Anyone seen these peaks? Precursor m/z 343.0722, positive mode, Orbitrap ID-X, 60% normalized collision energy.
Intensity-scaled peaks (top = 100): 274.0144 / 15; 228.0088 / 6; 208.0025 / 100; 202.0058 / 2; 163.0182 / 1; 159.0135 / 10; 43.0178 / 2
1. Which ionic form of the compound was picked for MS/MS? [M+H]+
2. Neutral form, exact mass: 342.0650
3. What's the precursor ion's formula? C15H14F3N2O2S+
4. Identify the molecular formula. C15H13F3N2O2S
5. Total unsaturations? 9
6. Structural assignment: CC1(O)CN(C(=O)c2nc(-c3cccc(C(F)(F)F)c3)cs2)C1
